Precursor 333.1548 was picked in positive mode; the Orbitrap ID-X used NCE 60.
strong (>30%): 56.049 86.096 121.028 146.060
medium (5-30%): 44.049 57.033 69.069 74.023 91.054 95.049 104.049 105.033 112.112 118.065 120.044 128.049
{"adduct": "[M+H]+", "precursor_ion": "C16H21N4O4+", "diagnostic_ions": "86.096 = leucine/isoleucine immonium", "formula": "C16H20N4O4", "groups": "carboxylic acid; amide; benzene ring", "smiles": "OC(=O)C(CC(C)C)NC(=O)C(C)n1nnc2ccccc2c1=O"}
